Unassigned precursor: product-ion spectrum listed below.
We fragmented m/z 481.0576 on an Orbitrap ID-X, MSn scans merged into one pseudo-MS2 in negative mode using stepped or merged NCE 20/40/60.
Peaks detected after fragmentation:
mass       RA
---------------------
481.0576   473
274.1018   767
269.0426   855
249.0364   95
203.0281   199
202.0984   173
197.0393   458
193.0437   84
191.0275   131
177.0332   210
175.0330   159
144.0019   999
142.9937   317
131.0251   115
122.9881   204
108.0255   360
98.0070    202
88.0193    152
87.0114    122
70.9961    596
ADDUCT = [M-H]-
FORMULA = C20H20ClFN4O3S2
SMILES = Cc1csc(-c2cc(S(=O)(=O)Nc3cc(F)ccc3Cl)cn2CC(=O)N2CCCC2)n1
